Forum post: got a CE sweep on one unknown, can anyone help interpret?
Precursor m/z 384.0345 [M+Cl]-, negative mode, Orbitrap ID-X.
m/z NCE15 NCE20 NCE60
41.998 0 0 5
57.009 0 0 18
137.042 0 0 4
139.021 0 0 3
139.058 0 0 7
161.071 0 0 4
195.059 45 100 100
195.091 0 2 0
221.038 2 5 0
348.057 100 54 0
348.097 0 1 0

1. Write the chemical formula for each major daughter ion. 348.057 C16H15ClN3O2S-, 57.009 CHN2O-
2. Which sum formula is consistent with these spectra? C16H16ClN3O2S
3. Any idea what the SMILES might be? O=C(NNC(=O)c1csc2c1CCCC2)Nc1cccc(Cl)c1
